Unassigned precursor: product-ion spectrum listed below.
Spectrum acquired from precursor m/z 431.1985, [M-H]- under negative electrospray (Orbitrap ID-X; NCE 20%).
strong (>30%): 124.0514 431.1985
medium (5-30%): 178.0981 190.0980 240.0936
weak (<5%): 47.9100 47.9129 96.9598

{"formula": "C24H25FN6O", "name": "Mizolastine", "smiles": "CN(c1nccc(=O)[nH]1)C1CCN(c2nc3ccccc3n2Cc2ccc(F)cc2)CC1"}
